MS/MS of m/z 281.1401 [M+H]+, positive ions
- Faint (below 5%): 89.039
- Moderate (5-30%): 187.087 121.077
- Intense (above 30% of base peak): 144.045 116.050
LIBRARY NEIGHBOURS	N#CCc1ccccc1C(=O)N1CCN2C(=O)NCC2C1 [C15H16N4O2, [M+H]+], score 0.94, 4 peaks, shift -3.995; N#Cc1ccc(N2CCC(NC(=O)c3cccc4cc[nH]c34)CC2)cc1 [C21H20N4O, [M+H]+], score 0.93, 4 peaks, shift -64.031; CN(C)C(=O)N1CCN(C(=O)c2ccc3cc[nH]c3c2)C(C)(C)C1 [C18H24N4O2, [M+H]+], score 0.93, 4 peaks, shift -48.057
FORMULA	C16H16N4O
SMILES	O=C(NCCNc1ccccn1)c1ccc2cc[nH]c2c1
INSTRUMENT	Bruker timsTOF Pro 2
COLLISION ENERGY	40 eV
CCS	167.3
